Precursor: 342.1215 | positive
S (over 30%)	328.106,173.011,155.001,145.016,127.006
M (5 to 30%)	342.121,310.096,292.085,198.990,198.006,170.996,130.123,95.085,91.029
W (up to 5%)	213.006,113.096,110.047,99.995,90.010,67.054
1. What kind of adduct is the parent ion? [M+H]+
2. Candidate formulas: C15H20ClN3O4 (0.0 ppm), C10H21Cl2N7O2 (+2.5 ppm), C9H20F4N3O4P (+4.3 ppm); 29 CHNOPSFCl formulas within 5 ppm
3. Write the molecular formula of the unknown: C15H20ClN3O4
4. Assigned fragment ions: 328.106 C14H19ClN3O4+, 173.011 C6H6ClN2O2+, 145.016 C5H6ClN2O+
5. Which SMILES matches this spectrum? n1cc(NC(=O)NCC2CCCC(C)O2)cc(Cl)c1C(=O)OC
6. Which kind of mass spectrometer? Orbitrap ID-X
7. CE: merged NCE 20/30/60
